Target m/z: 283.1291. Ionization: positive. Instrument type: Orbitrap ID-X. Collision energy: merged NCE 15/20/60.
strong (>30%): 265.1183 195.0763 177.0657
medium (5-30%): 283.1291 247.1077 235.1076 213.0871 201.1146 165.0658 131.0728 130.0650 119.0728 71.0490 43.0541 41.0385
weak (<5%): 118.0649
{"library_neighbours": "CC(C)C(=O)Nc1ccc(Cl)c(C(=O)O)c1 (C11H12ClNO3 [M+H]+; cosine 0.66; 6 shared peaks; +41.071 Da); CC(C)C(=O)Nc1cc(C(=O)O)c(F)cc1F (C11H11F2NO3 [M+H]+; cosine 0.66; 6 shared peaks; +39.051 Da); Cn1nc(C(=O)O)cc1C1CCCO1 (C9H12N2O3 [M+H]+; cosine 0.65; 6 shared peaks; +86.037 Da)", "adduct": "[M+H]+", "formula": "C13H18N2O5", "class": "Benzenoids / Benzene and substituted derivatives", "smiles": "C(O)(c1ccc([N+](=O)[O-])cc1)C(CO)NC(=O)C(C)C", "name": "Corynecin III"}
